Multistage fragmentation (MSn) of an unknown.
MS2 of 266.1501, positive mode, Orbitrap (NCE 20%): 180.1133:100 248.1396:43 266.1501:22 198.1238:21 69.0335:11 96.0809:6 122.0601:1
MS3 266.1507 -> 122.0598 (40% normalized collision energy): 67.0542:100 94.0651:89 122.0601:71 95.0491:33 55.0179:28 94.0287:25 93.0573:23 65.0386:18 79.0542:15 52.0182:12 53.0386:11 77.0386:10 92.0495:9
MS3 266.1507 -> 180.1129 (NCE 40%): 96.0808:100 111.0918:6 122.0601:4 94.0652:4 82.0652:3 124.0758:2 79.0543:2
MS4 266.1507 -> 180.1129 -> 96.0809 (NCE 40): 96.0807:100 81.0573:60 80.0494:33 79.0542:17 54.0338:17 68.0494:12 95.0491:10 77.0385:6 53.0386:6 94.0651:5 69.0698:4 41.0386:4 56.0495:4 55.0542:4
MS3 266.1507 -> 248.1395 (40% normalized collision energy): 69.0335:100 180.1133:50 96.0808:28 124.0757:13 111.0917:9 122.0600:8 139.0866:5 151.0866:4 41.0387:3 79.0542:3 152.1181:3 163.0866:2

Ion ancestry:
C13H20N3O3+ -(C6H12N2O2)-> C7H8NO+
C13H20N3O3+ -(C4H6O2)-> C9H14N3O+ -(C3H4N2O)-> C6H10N+
C13H20N3O3+ -(H2O)-> C13H18N3O2+
What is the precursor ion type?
[M+H]+
Molecular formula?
C13H19N3O3
In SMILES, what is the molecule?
Cc1noc(CC2(O)CCCN(C(=O)C3CC3)C2)n1
